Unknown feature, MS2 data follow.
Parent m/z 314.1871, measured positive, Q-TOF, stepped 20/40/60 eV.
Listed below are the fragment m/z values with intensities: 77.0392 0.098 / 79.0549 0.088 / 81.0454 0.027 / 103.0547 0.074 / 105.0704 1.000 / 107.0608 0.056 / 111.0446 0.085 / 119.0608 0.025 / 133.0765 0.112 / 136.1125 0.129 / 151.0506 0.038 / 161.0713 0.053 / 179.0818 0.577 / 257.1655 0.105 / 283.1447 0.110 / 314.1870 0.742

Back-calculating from [M+H]+, 314.1871 - 1.0073 yields a neutral mass of 313.1798 Da.
Searched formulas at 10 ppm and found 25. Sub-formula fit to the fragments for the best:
C15H24FN3O3 -1.1 ppm, 82%
C18H23N3O2 +2.5 ppm, 93%
C13H24ClN7 +5.3 ppm, 66%
C11H20FN9O +7.5 ppm, 61%
C15H27N3O2S -8.2 ppm, 82%
In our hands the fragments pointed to C18H23N3O2: +2.5 ppm, RDBE 9.
Going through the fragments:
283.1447 C17H19N2O2+, loss of methylamine (CH5N)
179.0818 C9H11N2O2+, loss of C9H13N
136.1125 C9H14N+, loss of C9H10N2O2
133.0765 C8H9N2+, loss of C10H15NO2
105.0704 C8H9+, loss of C10H15N3O2
Each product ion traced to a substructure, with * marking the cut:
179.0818 *C(=O)C1CCCOC1c1ncc[nH]1
136.1125 *N(C)Cc1ccccc1C
105.0704 *Cc1ccccc1C
We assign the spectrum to (2R,3R)-2-(1H-imidazol-2-yl)-N-methyl-N-[(2-methylphenyl)methyl]oxane-3-carboxamide, formula C18H23N3O2, SMILES Cc1ccccc1CN(C)C(=O)C1CCCOC1c1ncc[nH]1.
